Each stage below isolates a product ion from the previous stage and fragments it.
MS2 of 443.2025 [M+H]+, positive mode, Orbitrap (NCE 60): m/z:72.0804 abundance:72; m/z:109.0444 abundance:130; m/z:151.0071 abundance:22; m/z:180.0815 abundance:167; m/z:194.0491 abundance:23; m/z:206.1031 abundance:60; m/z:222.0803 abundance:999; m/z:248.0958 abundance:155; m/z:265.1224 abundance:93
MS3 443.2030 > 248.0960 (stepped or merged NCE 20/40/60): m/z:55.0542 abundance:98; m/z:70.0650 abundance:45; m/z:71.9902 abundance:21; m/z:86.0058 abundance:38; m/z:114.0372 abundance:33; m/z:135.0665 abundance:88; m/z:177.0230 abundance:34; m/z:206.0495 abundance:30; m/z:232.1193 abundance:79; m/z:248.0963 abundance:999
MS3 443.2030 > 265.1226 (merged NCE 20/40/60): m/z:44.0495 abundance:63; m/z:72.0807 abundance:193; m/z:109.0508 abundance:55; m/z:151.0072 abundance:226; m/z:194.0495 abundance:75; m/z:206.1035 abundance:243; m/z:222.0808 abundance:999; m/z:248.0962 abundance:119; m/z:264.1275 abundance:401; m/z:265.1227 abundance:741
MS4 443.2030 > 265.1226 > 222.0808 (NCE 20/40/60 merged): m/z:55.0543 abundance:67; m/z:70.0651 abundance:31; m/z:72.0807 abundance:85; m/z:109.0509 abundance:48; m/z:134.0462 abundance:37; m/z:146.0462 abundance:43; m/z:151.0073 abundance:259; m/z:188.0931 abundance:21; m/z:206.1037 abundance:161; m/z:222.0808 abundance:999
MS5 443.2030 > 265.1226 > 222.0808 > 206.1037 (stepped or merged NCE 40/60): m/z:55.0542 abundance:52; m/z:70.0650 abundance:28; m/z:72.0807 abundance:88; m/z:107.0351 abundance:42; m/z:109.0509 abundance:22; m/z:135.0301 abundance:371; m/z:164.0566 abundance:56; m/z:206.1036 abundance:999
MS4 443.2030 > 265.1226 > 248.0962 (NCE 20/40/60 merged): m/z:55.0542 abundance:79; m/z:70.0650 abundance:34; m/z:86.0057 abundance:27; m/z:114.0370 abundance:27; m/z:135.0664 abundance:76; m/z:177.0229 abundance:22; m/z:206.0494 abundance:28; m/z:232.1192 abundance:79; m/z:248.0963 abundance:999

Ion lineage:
C22H28FN6OS+ -(C11H14FNO)-> C11H14N5S+
C22H28FN6OS+ -(C11H11FO)-> C11H17N6S+ -(C2H5N)-> C9H12N5S+
C22H28FN6OS+ -(C11H11FO)-> C11H17N6S+ -(H3N)-> C11H14N5S+
{"formula": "C22H27FN6OS", "smiles": "CC(C)Sc1nc(N2CCCC2)c2cnn(CCNC(=O)Cc3ccc(F)cc3)c2n1"}
